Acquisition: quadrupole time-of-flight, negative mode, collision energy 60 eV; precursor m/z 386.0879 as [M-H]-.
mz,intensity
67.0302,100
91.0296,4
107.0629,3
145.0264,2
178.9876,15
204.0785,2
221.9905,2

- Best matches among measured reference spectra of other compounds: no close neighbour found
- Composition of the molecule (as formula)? C17H17ClF3N3O2
- Label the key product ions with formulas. 178.9876 C7H3ClF3-; 91.0296 C5H3N2-; 67.0302 C3H3N2-
- Which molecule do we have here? rac-3-chloro-N-[(1R,2R)-2-hydroxy-4-[(1H-imidazol-1-yl)methyl]cyclopentyl]-5-(trifluoromethyl)benzamide
- Which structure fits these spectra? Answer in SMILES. O=C(NC1CC(Cn2ccnc2)CC1O)c1cc(Cl)cc(C(F)(F)F)c1
